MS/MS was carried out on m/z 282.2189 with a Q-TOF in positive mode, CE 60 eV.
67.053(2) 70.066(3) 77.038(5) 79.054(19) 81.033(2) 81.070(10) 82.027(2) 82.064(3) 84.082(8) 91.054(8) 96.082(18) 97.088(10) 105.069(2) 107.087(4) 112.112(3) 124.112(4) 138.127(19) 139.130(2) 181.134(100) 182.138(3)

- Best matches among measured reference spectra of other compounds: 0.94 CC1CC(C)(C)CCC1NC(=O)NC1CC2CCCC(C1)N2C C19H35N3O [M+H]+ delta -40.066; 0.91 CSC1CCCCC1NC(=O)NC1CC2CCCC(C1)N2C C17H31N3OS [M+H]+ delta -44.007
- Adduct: [M+H]+
- Which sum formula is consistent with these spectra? C15H27N3O2
- Precursor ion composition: C15H28N3O2+
- Tentative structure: CN1C2CCCC1CC(NC(=O)N1CCCC(O)C1)C2
